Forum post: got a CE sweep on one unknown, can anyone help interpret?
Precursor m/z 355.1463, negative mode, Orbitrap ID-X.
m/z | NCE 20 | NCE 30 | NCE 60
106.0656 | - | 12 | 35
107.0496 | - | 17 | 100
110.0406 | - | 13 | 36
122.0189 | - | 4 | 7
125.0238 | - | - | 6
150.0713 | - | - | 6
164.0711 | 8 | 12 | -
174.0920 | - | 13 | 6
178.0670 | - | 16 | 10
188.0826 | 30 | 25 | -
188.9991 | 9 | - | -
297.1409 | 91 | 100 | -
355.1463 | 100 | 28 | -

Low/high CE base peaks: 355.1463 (C20H20FN2O3-) / 107.0496 (C7H7O-).
Question: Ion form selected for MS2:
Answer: [M-H]-
Question: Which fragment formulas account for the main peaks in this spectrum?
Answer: 297.1409 C18H18FN2O-; 178.0670 C10H9FNO-; 174.0920 C11H12NO-; 164.0711 C9H10NO2-; 110.0406 C6H5FN-; 107.0496 C7H7O-; 106.0656 C7H8N-
Question: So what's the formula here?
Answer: C20H21FN2O3
Question: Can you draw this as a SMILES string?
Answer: Cc1ccc(OCC(=O)NCC2CC(=O)N(c3ccc(F)cc3)C2)cc1
